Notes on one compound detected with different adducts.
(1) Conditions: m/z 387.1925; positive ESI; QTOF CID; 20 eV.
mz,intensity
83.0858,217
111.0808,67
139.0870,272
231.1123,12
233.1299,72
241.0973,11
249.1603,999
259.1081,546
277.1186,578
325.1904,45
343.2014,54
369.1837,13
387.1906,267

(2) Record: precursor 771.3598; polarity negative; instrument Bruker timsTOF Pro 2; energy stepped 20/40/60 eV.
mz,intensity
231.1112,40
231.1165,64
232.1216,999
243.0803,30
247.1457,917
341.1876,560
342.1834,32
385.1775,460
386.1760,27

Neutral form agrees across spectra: 386.1852 from 387.1925 as [M+H]+, 386.1835 from 771.3598 as [2M-H]-.
formula	C21H26N2O5
fragments	from the [M+H]+ precursor, 277.1186 C14H17N2O4+; 259.1081 C14H15N2O3+; 249.1603 C14H21N2O2+; 139.0870 C7H11N2O+; 83.0858 C6H11+
smiles	COc1ccc(NC(=O)C2(C(=O)O)CC=CC2)cc1NC(=O)C1CCCCC1
